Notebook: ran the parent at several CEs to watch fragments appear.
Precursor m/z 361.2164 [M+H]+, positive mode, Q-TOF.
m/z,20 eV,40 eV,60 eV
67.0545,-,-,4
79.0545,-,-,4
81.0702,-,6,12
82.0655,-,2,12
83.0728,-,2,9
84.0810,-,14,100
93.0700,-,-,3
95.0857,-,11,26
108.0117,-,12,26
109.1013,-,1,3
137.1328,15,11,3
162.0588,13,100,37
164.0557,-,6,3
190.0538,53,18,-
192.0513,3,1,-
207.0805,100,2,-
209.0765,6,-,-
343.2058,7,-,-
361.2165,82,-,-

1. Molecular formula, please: C17H32N2O4S
2. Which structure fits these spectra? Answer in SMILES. OCC1(NC(=O)C2CCN(S(C)(=O)=O)CC2)CC(C)CC(C)(C)C1
